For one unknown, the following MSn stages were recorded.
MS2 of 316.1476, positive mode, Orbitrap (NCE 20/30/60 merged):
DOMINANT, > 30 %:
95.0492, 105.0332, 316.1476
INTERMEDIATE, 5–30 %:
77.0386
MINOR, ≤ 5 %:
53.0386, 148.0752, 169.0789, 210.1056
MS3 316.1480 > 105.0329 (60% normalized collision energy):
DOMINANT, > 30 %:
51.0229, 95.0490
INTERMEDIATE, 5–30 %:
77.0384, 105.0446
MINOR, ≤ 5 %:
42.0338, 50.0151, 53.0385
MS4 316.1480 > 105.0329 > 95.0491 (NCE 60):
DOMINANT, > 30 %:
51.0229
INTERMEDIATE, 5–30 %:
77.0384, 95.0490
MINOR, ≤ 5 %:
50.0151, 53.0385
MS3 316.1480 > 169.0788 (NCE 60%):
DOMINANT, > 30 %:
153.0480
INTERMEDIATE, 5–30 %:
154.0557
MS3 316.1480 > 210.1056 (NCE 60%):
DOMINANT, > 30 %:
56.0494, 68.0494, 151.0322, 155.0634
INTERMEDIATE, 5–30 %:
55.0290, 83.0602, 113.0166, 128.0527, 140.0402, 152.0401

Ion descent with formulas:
C17H22N3OS+ -(C10H17N3S)-> C7H5O+
C17H22N3OS+ -(C9H9NO)-> C8H13N2S+
C17H22N3OS+ -(C7H6O)-> C10H16N3S+
Question: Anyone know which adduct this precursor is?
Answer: [M+H]+
Question: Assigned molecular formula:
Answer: C17H21N3OS
Question: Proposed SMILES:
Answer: CC(C)c1cnc(N2CCN(C(=O)c3ccccc3)CC2)s1
